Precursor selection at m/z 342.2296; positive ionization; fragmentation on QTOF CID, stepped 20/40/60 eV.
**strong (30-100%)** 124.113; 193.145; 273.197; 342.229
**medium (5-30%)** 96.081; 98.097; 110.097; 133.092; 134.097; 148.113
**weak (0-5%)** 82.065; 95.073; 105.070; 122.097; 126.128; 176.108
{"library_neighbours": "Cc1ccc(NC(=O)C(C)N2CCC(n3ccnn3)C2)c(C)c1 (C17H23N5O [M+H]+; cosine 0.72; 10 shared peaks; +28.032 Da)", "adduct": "[M+H]+", "candidate_formulas": "C19H27N5O (+2.2 ppm), C15H32FNO6 (+2.8 ppm), C13H29F2N5O3 (-4.5 ppm), C12H32N5O4P (+9.2 ppm); 17 CHNOPSFCl formulas within 10 ppm", "formula": "C19H27N5O", "fragments": "273.197 C17H25N2O+; 193.145 C10H17N4+; 124.113 C8H14N+", "smiles": "Cc1cccc(C)c1NC(=O)C(C)N1CCC(Cn2ccnn2)CC1"}
